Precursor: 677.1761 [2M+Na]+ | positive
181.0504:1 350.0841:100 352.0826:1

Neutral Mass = 327.0929
Formula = C18H17NO3S
Precursor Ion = C36H34N2NaO6S2+
Rdbe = 11
Instrument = Bruker timsTOF Pro 2
Collision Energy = 20/40/60 eV combined
Ccs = 245.8
